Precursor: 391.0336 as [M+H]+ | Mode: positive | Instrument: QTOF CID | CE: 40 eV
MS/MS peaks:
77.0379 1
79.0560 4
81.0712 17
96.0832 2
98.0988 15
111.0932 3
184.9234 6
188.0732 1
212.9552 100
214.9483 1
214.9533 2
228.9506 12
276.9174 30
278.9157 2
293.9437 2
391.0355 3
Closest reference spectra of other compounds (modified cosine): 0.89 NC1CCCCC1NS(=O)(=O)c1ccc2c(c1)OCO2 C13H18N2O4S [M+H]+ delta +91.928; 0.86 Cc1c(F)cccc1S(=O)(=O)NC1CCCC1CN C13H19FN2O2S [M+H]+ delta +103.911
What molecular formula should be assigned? C14H19BrN2O4S
Top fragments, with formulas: 276.9174 C8H6BrO4S+; 212.9552 C8H6BrO2+; 81.0712 C6H9+
Connectivity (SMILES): NCC1CCCC1NS(=O)(=O)c1cc2c(cc1Br)OCCO2
